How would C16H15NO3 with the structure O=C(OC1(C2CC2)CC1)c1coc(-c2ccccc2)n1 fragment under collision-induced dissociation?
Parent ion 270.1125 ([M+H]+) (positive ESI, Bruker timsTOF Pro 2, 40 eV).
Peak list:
#	mass/charge	RA
1	65.038	0.02
2	66.047	0.04
3	77.039	0.56
4	79.054	0.98
5	81.070	0.31
6	89.038	0.11
7	91.054	0.02
8	103.055	0.04
9	105.034	0.06
10	116.050	1.00
11	144.045	0.33
12	154.065	0.03
13	167.074	0.02
14	172.040	0.27
15	180.081	0.02
16	196.112	0.02
